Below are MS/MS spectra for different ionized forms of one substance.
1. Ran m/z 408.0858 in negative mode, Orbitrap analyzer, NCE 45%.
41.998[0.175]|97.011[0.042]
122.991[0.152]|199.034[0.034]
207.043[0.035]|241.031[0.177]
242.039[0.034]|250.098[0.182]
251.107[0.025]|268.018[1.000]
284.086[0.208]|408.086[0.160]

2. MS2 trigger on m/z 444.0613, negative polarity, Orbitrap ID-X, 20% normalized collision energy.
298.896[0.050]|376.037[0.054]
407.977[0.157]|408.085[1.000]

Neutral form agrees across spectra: 409.0931 from 408.0858 as [M-H]-; 409.0919 from 444.0613 as [M+Cl]-.
Formula	C21H19N3O2S2
Fragments	from the [M-H]- precursor, 284.086 C15H14N3OS-, 268.018 C13H6N3O2S-, 250.098 C15H12N3O-, 122.991 C6H3OS-, 41.998 CNO-
Smiles	CC(C)N1C(=O)c2cccnc2Sc2cc(NC(=O)Cc3ccsc3)ccc21
